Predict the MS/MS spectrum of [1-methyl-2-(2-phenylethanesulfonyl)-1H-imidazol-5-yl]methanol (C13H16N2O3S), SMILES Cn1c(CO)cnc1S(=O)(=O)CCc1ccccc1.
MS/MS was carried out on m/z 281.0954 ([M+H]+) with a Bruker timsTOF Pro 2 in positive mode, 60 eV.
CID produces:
TALL [30-100%]: 77.039 [C6H5+] 79.055 [C6H7+] 103.055 [C8H7+] 105.070 [C8H9+] 125.072
MEDIUM [5-30%]: 83.061 [C4H7N2+] 97.076 [C5H9N2+] 111.056 [C5H7N2O+]
SHORT [0-5%]: 95.061 [C5H7N2+] 109.040 [C5H5N2O+] 113.071 [C5H9N2O+] 114.024 142.019 [C5H6N2OS+]
